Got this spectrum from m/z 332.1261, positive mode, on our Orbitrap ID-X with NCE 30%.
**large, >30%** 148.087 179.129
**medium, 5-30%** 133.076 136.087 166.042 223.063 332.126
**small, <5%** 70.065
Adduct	[M+H]+
Formula	C16H18ClN5O
Fragments	179.129 C9H15N4+; 148.087 C8H10N3+; 136.087 C7H10N3+
Smiles	C1(N(C)C(=O)Nc2ccccc2Cl)CN(c2ccc(C)nn2)C1
Name	1-(2-chlorophenyl)-3-methyl-3-[1-(6-methylpyridazin-3-yl)azetidin-3-yl]urea
